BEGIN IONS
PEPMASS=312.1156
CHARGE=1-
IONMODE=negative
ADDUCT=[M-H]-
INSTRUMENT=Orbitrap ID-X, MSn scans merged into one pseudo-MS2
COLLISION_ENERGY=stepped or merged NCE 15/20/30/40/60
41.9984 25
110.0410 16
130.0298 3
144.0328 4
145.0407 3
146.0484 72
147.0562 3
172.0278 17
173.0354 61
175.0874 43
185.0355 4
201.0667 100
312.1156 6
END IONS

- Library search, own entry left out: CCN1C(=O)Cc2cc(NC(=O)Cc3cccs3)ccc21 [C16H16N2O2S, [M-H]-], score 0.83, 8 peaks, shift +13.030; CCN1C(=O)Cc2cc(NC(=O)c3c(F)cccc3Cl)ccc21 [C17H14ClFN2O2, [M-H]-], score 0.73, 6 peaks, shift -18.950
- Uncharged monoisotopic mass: 313.1227
- Chemical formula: C17H16FN3O2
- MS2 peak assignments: 201.0667 C11H9N2O2-; 185.0355 C10H5N2O2-; 175.0874 C10H11N2O-; 173.0354 C9H5N2O2-; 172.0278 C9H4N2O2-; 146.0484 C8H6N2O-; 110.0410 C6H5FN-; 41.9984 CNO-
- Elucidated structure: CCN1C(=O)Cc2cc(NC(=O)Nc3ccc(F)cc3)ccc21
